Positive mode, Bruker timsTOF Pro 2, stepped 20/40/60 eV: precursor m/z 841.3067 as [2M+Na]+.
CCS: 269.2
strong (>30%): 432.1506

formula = C23H21F2N3O2
